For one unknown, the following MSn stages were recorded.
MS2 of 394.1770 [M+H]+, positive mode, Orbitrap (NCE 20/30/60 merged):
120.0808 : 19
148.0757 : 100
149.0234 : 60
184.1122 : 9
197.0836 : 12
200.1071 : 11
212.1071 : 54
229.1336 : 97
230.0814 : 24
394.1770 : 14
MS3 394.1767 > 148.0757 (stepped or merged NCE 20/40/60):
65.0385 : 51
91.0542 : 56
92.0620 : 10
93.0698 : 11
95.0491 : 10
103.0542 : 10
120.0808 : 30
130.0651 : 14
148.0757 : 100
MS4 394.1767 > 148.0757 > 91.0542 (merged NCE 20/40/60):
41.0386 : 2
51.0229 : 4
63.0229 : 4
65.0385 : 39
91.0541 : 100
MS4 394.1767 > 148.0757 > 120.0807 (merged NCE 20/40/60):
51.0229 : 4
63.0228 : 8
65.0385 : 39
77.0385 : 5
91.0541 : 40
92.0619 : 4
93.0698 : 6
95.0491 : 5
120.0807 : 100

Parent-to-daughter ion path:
C22H24N3O4+ -(C13H14N2O3)-> C9H10NO+ -(C2H3NO)-> C7H7+
C22H24N3O4+ -(C13H14N2O3)-> C9H10NO+ -(CO)-> C8H10N+
{"formula": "C22H23N3O4", "smiles": "Cc1ccc2c(c1)C(=O)NC1(CCN(C(=O)c3ccc4c(c3)OCO4)CC1)N2C"}
